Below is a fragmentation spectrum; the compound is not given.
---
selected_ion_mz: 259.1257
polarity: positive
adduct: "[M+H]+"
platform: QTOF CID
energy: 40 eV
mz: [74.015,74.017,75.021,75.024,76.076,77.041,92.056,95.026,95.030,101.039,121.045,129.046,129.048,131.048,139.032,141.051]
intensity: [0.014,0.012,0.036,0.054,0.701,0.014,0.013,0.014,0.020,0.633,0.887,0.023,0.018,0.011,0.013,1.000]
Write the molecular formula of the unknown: C12H16F2N2O2. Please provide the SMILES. c1cc(F)cc(CCNC(=O)NCCCO)c1F.
